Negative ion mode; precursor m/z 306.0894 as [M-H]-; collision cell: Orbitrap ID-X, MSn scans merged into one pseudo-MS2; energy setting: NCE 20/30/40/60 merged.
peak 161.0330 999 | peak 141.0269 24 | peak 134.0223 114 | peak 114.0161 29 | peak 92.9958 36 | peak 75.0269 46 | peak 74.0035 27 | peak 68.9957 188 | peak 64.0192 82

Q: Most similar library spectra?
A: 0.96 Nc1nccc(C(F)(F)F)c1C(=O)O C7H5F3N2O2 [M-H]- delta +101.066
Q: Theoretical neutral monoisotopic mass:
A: 307.0966
Q: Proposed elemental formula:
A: C12H16F3N3OS
Q: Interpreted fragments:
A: 161.0330 C6H4F3N2-, 75.0269 C3H7S-, 68.9957 CF3-
Q: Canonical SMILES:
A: CC(C)SCCNC(=O)Nc1cc(C(F)(F)F)ccn1
